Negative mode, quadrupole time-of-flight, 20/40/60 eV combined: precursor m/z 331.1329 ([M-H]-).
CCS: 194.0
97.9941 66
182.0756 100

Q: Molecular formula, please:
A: C15H20N6OS
Q: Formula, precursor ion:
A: C15H19N6OS-
Q: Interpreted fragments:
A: 182.0756 C8H12N3S-, 97.9941 C3H2N2S-
Q: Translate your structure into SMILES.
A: CCc1ncc(NC(=O)N2CCC(Nc3nccs3)CC2)cn1
Q: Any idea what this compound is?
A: N-(2-ethylpyrimidin-5-yl)-4-[(1,3-thiazol-2-yl)amino]piperidine-1-carboxamide
